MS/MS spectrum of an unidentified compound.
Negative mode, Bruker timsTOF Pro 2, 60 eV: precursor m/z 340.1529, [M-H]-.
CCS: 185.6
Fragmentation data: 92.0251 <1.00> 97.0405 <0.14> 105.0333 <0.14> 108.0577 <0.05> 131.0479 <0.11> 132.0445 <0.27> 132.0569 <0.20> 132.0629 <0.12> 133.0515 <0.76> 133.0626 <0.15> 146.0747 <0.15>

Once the [M-H]- adduct is accounted for, M = 340.1529 + 1.0073 = 341.1602 Da.
Only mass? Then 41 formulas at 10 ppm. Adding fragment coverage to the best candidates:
C16H19N7O2 +0.5 ppm, 100%
C16H27N3OS2 +1.8 ppm, 100%
C13H20FN7O3 -2.9 ppm, 100%
C13H23N7O2S -9.4 ppm, 100%
Fragment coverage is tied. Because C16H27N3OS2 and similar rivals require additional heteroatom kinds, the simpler C16H19N7O2 is chosen (+0.5 ppm; RDBE 11).
Working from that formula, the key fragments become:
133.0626 C7H7N3-, loss of C9H11N4O2
133.0515 C6H5N4-, loss of C10H13N3O2
132.0569 C7H6N3-, loss of C9H12N4O2
108.0577 C5H6N3-, loss of C11H12N4O2
97.0405 C4H5N2O-, loss of C12H13N5O
92.0251 C4H2N3-, loss of C12H16N4O2
Fragment-to-structure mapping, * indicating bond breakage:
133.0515 *Nc1nccn2nccc12
Answer: C16H19N7O2, Cn1c(N2CCC(Nc3nccn4nccc34)C2)cc(=O)n(C)c1=O
